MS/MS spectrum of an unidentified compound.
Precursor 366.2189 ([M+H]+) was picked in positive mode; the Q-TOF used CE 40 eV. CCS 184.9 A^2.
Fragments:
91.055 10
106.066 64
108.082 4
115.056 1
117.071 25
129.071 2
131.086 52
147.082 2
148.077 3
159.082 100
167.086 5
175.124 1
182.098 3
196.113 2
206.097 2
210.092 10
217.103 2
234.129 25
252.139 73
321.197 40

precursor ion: C22H28N3O2+
neutral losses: CH3NO (formamide (or NH3 + CO)) to 321.197
formula: C22H27N3O2
groups: amide, tertiary amine, benzene ring, pyrrolidine
smiles: NC(=O)C1CCCN1Cc1cccc(NC(=O)CCCc2ccccc2)c1
